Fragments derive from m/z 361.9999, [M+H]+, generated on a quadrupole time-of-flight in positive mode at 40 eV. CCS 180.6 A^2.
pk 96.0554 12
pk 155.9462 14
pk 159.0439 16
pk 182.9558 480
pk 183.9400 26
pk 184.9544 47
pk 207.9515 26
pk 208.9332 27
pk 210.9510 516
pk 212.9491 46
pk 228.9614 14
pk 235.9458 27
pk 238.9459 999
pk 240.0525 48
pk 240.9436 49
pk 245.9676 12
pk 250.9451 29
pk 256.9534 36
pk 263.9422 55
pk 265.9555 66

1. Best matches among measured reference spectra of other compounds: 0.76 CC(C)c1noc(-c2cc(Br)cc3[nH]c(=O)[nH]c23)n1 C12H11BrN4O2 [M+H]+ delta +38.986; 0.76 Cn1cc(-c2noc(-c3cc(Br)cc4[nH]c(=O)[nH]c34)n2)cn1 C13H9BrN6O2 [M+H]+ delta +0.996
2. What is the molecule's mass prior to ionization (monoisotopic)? 360.9923
3. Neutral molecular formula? C12H8BrN7O2
4. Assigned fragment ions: 263.9422 C9H3BrN3O2+, 210.9510 C7H4BrN2O+, 182.9558 C6H4BrN2+
5. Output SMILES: Cn1cc(-c2noc(-c3cc(Br)cc4[nH]c(=O)[nH]c34)n2)nn1
